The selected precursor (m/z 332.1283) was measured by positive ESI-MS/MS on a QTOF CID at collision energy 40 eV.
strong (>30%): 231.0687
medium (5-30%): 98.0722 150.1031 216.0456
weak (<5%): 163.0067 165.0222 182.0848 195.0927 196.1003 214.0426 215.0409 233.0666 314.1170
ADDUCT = [M+H]+
FORMULA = C16H18ClN5O
SMILES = Cn1cnnc1CC1(O)CCCN(c2cc(Cl)ccc2C#N)C1
NAME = 4-chloro-2-{3-hydroxy-3-[(4-methyl-4H-1,2,4-triazol-3-yl)methyl]piperidin-1-yl}benzonitrile
